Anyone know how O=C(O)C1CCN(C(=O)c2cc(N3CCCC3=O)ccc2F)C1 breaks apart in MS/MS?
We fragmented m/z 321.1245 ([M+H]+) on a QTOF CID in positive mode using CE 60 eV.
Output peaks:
strong (>30%): 122.040 [C7H5FN+] 123.050 [C7H6FN+] 135.049 [C8H6FN+] 150.036 [C8H5FNO+] 178.068 [C10H9FNO+] 206.062 [C11H9FNO2+]
medium (5-30%): 83.030 95.030 [C6H4F+] 103.055 109.046 [C7H6F+] 110.040 [C6H5FN+] 111.024 115.055 130.066 [C9H8N+] 133.045 [C9H6F+] 138.036 [C7H5FNO+] 148.057 [C9H7FN+] 149.064 [C9H8FN+] 150.072 [C9H9FN+]
weak (<5%): 77.040
